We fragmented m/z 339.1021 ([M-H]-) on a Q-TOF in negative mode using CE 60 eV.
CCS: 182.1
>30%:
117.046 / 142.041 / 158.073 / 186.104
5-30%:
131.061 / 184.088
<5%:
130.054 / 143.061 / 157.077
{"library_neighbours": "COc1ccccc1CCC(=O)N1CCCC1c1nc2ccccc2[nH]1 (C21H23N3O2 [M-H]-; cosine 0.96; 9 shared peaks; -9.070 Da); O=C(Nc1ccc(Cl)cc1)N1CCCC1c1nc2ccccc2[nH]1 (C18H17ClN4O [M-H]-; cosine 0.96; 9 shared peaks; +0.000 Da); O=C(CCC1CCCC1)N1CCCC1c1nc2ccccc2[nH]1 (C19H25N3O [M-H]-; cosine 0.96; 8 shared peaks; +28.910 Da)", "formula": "C18H17ClN4O", "smiles": "O=C(Nc1cccc(Cl)c1)N1CCCC1c1nc2ccccc2[nH]1"}
